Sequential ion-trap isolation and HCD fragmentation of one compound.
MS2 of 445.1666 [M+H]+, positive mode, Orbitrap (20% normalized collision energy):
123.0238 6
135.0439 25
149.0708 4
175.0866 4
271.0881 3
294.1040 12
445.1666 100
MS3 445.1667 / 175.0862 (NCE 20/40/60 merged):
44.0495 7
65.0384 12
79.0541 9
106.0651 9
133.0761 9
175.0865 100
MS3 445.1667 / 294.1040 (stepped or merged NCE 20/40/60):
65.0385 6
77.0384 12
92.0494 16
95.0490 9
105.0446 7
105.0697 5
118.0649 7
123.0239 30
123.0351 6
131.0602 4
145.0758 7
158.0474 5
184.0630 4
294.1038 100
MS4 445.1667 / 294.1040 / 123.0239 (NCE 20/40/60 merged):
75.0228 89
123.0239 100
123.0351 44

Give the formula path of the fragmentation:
C25H22FN4O3+, minus C15H11FN2O2 gives C10H11N2O+
C25H22FN4O3+, minus C8H9NO2 gives C17H13FN3O+
Q: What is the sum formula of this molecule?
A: C25H21FN4O3
Q: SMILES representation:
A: COc1cccc(C(=O)NN=C(c2ccccc2F)c2c(C)[nH]n(-c3ccccc3)c2=O)c1
